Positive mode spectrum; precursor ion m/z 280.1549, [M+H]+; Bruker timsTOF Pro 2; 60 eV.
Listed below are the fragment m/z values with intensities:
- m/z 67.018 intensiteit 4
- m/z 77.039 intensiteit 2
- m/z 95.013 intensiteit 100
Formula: C15H21NO4
Fragments: 95.013 C5H3O2+, 67.018 C4H3O+
Smiles: c1cocc1C(=O)N1CCC2(CC1)C(O)CC2OCC
